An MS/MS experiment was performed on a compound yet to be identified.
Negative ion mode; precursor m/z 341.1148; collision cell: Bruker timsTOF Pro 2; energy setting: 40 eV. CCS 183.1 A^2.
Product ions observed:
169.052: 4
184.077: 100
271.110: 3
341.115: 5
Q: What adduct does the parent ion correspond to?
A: [M-H]-
Q: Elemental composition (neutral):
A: C18H18N2O5
Q: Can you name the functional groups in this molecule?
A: carboxylic acid, amide, methoxy, benzene ring, pyridine, morpholine
Q: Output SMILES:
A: COc1ccc(-c2cncc(C(=O)N3CCOC(C(=O)O)C3)c2)cc1
